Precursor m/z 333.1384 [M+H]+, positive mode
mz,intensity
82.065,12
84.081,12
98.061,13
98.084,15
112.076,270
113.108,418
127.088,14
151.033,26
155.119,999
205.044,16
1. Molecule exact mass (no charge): 332.1307
2. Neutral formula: C16H20N4O2S
3. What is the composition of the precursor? C16H21N4O2S+
4. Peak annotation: 155.119 C8H15N2O+; 113.108 C6H13N2+; 112.076 C6H10NO+
5. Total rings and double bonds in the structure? 9
6. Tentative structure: CC(C(=O)Nc1nc2ccccc2s1)N1CCC(=O)N(C)CC1
7. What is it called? N-(1,3-benzothiazol-2-yl)-2-(4-methyl-5-oxo-1,4-diazepan-1-yl)propanamide
8. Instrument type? Bruker timsTOF Pro 2
9. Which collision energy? 40 eV
10. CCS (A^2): 171.6
